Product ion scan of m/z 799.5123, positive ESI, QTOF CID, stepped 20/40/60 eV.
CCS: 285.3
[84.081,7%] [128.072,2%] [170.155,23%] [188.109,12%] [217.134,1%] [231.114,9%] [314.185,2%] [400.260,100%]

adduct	[2M+H]+
formula	C23H33N3O3
precursor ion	C46H67N6O6+
fragments	400.260 C23H34N3O3+, 231.114 C13H15N2O2+, 188.109 C12H14NO+, 170.155 C10H20NO+, 84.081 C5H10N+
smiles	CCOc1cccc2[nH]cc(CCNC(=O)N3CCC(OC4CCCC4)CC3)c12
